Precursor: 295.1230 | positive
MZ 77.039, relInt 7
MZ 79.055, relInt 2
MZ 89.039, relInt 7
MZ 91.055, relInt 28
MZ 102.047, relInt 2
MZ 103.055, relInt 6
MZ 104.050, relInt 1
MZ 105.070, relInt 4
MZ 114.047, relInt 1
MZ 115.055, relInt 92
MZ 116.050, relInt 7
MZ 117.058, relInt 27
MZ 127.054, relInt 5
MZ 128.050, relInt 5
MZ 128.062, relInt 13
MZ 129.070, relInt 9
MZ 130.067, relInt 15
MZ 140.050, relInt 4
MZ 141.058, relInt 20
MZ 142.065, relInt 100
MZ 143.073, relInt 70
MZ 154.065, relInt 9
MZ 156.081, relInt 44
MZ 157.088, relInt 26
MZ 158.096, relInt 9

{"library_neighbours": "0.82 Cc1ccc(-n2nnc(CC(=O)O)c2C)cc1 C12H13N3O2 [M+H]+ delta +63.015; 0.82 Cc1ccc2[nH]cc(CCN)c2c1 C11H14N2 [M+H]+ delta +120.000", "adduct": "[M+H]+", "neutral_mass": "294.1150", "candidate_formulas": "C14H24Cl2O2 (+1.3 ppm), C10H19FN4O3S (-1.6 ppm), C7H17F3N4O5 (+2.1 ppm), C13H18N4O2S (+2.3 ppm); 31 CHNOPSFCl formulas within 10 ppm", "formula": "C13H18N4O2S", "smiles": "CCS(=O)(=O)NCc1cn(-c2c(C)cccc2C)nn1", "instrument": "Bruker timsTOF Pro 2", "collision_energy": "60 eV", "ccs": "166.8"}
